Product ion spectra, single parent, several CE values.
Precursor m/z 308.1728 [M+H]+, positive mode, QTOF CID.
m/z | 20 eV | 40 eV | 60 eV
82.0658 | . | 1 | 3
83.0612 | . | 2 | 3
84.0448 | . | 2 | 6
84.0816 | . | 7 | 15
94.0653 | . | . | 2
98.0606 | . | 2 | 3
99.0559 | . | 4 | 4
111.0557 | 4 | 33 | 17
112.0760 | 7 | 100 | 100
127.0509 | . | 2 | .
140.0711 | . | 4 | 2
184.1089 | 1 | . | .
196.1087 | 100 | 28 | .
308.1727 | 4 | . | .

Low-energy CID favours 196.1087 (C9H14N3O2+), whereas high-energy CID favours 112.0760 (C6H10NO+).
FORMULA	C14H21N5O3
SMILES	CCCc1nc(CN2CC(C)OC(c3nnc(C)o3)C2)no1
